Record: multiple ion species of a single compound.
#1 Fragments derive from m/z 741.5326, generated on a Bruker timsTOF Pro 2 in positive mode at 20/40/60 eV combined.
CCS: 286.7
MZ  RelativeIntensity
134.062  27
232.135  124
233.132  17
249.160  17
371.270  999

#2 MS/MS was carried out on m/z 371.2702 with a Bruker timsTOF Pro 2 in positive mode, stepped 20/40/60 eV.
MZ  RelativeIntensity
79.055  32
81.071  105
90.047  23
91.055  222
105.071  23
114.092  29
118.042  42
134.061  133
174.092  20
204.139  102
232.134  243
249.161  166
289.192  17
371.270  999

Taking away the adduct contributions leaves 370.2627 from 741.5326 as [2M+H]+; 370.2629 from 371.2702 as [M+H]+.
- Composition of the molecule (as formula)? C23H34N2O2
- Fragment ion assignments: from the [M+H]+ precursor, 249.161 C14H21N2O2+, 232.134 C14H18NO2+, 134.061 C8H8NO+, 91.055 C7H7+, 81.071 C6H9+
- Predicted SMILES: CC1CN(C(=O)c2ccc(CNC3CCCCC3C3CC3)cc2)CC(C)O1
